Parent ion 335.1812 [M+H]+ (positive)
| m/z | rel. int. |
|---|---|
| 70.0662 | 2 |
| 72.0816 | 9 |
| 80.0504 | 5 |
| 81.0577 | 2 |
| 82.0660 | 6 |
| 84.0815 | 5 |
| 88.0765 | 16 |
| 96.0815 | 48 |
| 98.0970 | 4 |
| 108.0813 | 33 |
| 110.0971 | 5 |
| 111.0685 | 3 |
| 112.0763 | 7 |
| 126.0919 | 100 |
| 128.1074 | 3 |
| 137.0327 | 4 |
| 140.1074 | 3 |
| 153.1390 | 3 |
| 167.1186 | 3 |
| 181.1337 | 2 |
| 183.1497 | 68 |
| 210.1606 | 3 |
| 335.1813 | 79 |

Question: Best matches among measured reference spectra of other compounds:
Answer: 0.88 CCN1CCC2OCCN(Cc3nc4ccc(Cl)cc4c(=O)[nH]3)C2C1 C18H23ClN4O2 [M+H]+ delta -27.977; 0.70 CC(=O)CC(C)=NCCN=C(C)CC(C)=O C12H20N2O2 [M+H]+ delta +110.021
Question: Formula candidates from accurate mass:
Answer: C10H22F4N6O2 (-0.3 ppm), C20H24F2O2 (-1.5 ppm), C13H21F3N6O (+3.1 ppm), C13H24F2N6S (-3.6 ppm), C18H26N2O2S (+7.3 ppm); 36 CHNOPSFCl formulas within 10 ppm
Question: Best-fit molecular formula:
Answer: C13H21F3N6O
Question: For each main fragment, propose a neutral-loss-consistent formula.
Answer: 183.1497 C10H19N2O+; 126.0919 C7H12NO+; 108.0813 C7H10N+; 96.0815 C6H10N+; 72.0816 C4H10N+
Question: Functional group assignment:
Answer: tertiary amine; piperidine; morpholine; trifluoromethyl
Question: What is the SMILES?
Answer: CCN1CCC2OCCN(Cc3nnnn3CC(F)(F)F)C2C1
Question: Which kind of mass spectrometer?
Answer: Bruker timsTOF Pro 2
Question: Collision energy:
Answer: 20/40/60 eV combined
Question: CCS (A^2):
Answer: 172.2
